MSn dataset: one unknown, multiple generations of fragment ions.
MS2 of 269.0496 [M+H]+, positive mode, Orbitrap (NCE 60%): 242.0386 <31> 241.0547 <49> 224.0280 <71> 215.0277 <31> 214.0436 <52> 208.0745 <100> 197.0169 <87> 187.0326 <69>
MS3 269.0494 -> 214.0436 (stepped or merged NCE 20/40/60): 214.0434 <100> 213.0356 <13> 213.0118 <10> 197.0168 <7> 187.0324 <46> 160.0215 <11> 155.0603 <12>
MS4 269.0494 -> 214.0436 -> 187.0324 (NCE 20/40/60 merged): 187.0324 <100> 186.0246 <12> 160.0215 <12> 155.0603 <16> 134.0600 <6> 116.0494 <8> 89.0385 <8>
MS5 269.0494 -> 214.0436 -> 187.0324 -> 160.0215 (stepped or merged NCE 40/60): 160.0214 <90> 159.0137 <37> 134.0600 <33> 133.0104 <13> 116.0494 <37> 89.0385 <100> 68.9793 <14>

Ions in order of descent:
C13H9N4OS+ -(C2HNO)-> C11H8N3S+ -(CHN)-> C10H7N2S+ -(CHN)-> C9H6NS+
Formula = C13H8N4OS
Smiles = O=C1Nc2ccc3ncsc3c2C1=Cc1cnc[nH]1
